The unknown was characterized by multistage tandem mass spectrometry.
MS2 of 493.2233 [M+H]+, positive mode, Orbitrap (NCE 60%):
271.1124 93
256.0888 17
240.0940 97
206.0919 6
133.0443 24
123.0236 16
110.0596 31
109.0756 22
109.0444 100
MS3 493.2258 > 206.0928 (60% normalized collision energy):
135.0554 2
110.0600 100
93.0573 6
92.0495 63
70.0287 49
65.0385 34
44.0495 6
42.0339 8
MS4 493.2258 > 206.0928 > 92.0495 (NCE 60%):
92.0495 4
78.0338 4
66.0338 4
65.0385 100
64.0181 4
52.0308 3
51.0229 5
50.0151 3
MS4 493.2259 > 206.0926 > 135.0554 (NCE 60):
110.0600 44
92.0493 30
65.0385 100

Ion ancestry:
C27H30FN4O4+ -(C17H18FNO2)-> C10H12N3O2+ -(C4H6N2O2)-> C6H6N+
C27H30FN4O4+ -(C17H18FNO2)-> C10H12N3O2+ -(C3H5NO)-> C7H7N2O+
Formula: C27H29FN4O4
Smiles: COc1cc2c(cc1OC)C(c1ccc(F)cc1)N(C(=O)NC(C)C(=O)NCc1ccccn1)CC2
